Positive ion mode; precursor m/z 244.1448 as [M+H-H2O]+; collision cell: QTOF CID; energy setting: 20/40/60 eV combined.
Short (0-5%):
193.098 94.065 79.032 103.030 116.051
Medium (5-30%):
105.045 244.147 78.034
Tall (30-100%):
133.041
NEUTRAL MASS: 261.1477
FORMULA: C14H19N3O2
GROUPS: amide; alcohol; nitrile; pyrrolidine
SMILES: Cn1cc(C#N)cc1C(=O)N1CCCC1C(C)(C)O
